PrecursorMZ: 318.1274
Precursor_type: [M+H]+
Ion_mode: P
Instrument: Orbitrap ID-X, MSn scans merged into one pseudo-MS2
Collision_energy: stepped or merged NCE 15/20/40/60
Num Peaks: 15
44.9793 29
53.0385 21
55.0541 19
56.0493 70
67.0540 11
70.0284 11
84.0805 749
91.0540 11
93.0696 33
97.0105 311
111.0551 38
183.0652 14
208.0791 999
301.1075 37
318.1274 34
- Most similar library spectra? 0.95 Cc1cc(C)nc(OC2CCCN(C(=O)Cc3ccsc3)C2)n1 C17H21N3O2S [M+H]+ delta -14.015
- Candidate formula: C16H19N3O2S
- Canonical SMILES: n1c(OC2CCCN(C(=O)Cc3ccsc3)C2)ccnc1C
